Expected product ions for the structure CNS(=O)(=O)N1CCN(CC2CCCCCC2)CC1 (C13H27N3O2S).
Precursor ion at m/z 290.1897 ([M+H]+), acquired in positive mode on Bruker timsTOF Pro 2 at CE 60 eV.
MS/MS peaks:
peak_mz|abundance|Ion
67.0547|9|C5H7+
69.0702|58|C5H9+
70.0654|54|C4H8N+
72.0808|19|C4H10N+
79.0542|3|C6H7+
81.0703|4|C6H9+
83.0609|20|C4H7N2+
84.0682|17|C4H8N2+
85.0759|21|C4H9N2+
87.0920|100|C4H11N2+
97.0767|8|C5H9N2+
98.0836|21|C5H10N2+
99.0917|81|C5H11N2+
109.1001|3|C8H13+
195.1874|2|
197.2002|7|C12H25N2+
